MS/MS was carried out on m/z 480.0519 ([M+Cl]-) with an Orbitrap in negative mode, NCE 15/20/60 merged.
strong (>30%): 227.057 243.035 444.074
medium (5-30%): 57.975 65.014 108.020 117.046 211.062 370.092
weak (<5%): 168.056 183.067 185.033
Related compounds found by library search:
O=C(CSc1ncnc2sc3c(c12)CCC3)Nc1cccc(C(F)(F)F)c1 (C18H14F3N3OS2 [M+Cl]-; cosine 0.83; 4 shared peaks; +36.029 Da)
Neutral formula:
C20H14F3N5O2S
Annotate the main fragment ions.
444.074 C20H13F3N5O2S-, 243.035 C11H7N4OS-, 211.062 C11H7N4O-, 183.067 C10H7N4-, 57.975 CNS-
Losses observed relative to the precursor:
ClH (hydrogen chloride) to 444.074
SMILES:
c1ccccc1-n1c(SCC(=O)Nc2cccc(C(F)(F)F)c2)nc2[nH]ncc2c1=O
